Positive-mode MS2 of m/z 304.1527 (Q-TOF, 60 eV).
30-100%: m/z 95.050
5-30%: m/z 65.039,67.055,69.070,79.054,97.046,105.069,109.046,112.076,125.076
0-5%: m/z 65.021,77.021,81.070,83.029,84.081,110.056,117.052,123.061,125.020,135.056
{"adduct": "[M+H-CH3OH]+", "neutral_mass": "335.1708", "formula": "C16H24F3NO3", "rdbe": "4", "smiles": "COC(=O)C1CCCC1NC(=O)CC1CCC(C(F)(F)F)CC1"}
